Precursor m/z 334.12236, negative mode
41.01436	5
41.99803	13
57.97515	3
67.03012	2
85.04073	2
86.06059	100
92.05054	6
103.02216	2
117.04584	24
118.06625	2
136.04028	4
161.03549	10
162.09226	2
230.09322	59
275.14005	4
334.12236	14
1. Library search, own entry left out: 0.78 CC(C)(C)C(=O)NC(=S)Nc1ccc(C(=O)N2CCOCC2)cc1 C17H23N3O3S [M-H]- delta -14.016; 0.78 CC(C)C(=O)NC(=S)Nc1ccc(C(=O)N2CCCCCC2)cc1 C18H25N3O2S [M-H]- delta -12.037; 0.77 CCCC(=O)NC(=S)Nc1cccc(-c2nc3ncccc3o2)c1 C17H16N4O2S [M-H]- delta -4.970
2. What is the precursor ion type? [M-H]-
3. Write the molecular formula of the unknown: C16H21N3O3S
4. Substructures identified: amide; aniline nitrogen; benzene ring; morpholine
5. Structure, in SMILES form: CC(C)C(=O)NC(=S)Nc1ccccc1C(=O)N1CCOCC1
6. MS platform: Orbitrap ID-X, MSn scans merged into one pseudo-MS2
7. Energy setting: NCE 20/30/40/60 merged
